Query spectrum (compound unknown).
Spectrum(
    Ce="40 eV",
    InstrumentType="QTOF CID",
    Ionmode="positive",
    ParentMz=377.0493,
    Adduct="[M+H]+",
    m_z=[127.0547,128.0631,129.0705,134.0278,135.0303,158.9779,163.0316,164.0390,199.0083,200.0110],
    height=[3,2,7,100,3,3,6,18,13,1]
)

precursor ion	C15H19Cl2N2O3S+
fragments	199.0083 C10H9Cl2+, 164.0390 C5H10NO3S+, 163.0316 C10H8Cl+, 134.0278 C4H8NO2S+, 129.0705 C10H9+
formula	C15H18Cl2N2O3S
smiles	O=C(CN1CCCS1(=O)=O)N1CCCC1c1ccc(Cl)c(Cl)c1
